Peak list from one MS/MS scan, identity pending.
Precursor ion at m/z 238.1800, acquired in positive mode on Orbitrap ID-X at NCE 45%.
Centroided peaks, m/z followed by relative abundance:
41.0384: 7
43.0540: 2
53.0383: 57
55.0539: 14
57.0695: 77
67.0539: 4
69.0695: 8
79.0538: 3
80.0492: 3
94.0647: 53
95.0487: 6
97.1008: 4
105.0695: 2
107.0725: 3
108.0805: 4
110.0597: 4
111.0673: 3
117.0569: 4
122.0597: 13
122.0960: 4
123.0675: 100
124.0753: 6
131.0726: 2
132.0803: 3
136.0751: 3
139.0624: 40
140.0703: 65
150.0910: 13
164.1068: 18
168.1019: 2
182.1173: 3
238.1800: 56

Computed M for [M+H]+: 238.1800 - 1.0073 = 237.1727
My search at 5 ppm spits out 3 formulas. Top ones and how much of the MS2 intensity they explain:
C14H23NO2 -0.7 ppm, 98%
C9H24ClN5 +3.0 ppm, 21%
C7H23N7S -3.5 ppm, 22%
m/z 123.0675 fits C7H9NO+ from C14H23NO2 but has no sub-formula in C7H23N7S.
Top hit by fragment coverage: C14H23NO2 [-0.7 ppm, RDBE 4]
Assign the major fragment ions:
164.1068 C10H14NO+, loss of C4H10O
150.0910 C9H12NO+, loss of C5H12O
140.0703 C7H10NO2+, loss of C7H14
139.0624 C7H9NO2+, loss of C7H15
123.0675 C7H9NO+, loss of C7H15O
94.0647 C6H8N+, loss of C8H16O2
57.0695 C4H9+, loss of C10H15NO2; butyl cation
55.0539 C4H7+, loss of C10H17NO2
53.0383 C4H5+, loss of C10H19NO2
Assign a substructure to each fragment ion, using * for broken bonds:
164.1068 *CC(C)Cc1cc(C)cc(=O)n1*
150.0910 *C(C)Cc1cc(C)cc(=O)n1*
140.0703 *Cc1cc(C)cc(=O)n1O
139.0624 *Cc1cc(C)cc(=O)n1O
State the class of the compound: Pyridines and derivatives / Hydropyridines
Confirmed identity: Piroctone, C14H23NO2, Cc1cc(CC(C)CC(C)(C)C)n(O)c(=O)c1
Without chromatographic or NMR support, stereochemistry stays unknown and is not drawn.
